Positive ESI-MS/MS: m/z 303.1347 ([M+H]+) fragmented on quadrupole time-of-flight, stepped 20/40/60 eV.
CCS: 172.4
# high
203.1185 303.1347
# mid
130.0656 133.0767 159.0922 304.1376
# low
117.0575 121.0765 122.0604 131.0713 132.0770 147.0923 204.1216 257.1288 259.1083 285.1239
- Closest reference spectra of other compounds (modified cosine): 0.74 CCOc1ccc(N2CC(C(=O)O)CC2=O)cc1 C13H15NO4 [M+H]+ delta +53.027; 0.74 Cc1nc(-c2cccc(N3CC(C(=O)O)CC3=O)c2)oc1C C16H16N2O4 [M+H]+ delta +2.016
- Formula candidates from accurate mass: C16H18N2O4 (+2.5 ppm), C13H22ClF3O2 (+4.6 ppm), C10H20F2N2O6 (-5.0 ppm), C14H15FN6O (-5.7 ppm), C11H24F2N2OS2 (-7.9 ppm); 40 CHNOPSFCl formulas within 10 ppm
- Write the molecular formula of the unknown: C16H18N2O4
- From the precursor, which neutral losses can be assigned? CH2O2 (formic acid (or H2O + CO)) to 257.1288
- Which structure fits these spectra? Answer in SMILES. O=C(O)C1CC(=O)N(c2cccc(N3CCCCC3=O)c2)C1
- Title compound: 5-oxo-1-[3-(2-oxopiperidin-1-yl)phenyl]pyrrolidine-3-carboxylic acid
